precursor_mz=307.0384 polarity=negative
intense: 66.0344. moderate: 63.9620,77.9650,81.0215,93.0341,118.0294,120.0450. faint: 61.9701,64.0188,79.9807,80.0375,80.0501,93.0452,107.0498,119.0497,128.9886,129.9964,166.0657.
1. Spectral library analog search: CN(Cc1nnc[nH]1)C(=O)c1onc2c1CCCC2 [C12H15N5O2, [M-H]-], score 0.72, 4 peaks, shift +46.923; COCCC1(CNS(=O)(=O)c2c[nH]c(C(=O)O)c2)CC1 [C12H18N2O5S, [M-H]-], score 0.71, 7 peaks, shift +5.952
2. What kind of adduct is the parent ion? [M-H]-
3. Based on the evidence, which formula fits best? C13H12N2O5S
4. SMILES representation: O=C(O)c1cc(S(=O)(=O)NC2COc3ccccc32)c[nH]1
5. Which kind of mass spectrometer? Orbitrap ID-X
6. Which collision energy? NCE 60
